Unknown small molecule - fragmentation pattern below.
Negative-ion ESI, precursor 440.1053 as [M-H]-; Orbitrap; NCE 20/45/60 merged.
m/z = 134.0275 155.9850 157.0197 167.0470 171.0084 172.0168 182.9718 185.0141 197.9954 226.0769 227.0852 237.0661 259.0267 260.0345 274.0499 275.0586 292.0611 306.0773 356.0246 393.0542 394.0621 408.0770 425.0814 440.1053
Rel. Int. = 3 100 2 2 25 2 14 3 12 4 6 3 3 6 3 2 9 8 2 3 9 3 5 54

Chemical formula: C19H24ClN3O5S. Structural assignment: COc1cc(OC)c(NC(=O)c2[nH]c(C)c(S(=O)(=O)N3CCCC3)c2C)cc1Cl. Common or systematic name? N-(5-CHLORO-2,4-DIMETHOXYPHENYL)-3,5-DIMETHYL-4-(PYRROLIDINE-1-SULFONYL)-1H-PYRROLE-2-CARBOXAMIDE.
